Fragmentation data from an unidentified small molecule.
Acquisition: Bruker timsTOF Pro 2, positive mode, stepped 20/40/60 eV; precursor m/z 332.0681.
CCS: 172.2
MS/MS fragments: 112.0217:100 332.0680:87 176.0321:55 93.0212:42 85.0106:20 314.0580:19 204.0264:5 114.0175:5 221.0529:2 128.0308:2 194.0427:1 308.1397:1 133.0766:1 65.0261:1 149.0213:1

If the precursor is [M+H]+, then M = 332.0681 - 1.0073 = 331.0608 Da.
84 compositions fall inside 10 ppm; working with C13H12F3N3O2S (+1.8 ppm; RDBE 8).
Explaining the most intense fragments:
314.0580 C13H11F3N3OS+, loss of water (H2O)
204.0264 C8H5F3NO2+, loss of C5H8N2S
176.0321 C7H5F3NO+, loss of C6H8N2OS
112.0217 C5H6NS+, loss of C8H7F3N2O2
93.0212 C5H3NO+, loss of C8H10F3N2OS
In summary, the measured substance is O=C(NCCc1cscn1)c1cccc(OCC(F)(F)F)n1, of composition C13H12F3N3O2S.
